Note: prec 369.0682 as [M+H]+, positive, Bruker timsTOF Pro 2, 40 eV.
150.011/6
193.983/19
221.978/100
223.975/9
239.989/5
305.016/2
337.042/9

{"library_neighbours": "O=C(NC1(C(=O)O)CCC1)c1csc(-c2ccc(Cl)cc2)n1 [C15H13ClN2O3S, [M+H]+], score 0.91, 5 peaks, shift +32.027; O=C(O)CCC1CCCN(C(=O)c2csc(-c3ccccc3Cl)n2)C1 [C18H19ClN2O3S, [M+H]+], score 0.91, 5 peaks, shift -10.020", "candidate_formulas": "C11H12ClF3N6O3 (-0.6 ppm), C16H17ClN2O4S (+3.2 ppm), C9H20Cl2FN4O4P (+7.1 ppm), C15H14FN2O6P (+9.7 ppm); 173 CHNOPSFCl formulas within 10 ppm", "formula": "C16H17ClN2O4S", "neutral_losses": "CH4O (methanol) to 337.042", "name": "methyl 2-{1-[2-(4-chlorophenyl)-1,3-thiazol-4-yl]-N-(2-methoxyethyl)formamido}acetate", "smiles": "COCCN(CC(=O)OC)C(=O)c1csc(-c2ccc(Cl)cc2)n1"}
